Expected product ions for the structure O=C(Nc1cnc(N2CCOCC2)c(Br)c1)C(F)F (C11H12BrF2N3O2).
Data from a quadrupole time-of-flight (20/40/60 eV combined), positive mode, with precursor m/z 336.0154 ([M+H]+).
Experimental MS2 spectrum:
- 117.045=54
- 118.053=81
- 144.056=226
- 164.062=57
- 196.972=135
- 197.967=67
- 212.064=81 = C9H8F2N3O+
- 223.982=368
- 243.988=322 = C8H8BrFN3+
- 291.989=291 = C9H9BrF2N3O+
- 336.016=999 = C11H13BrF2N3O2+
CCS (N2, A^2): 163.8
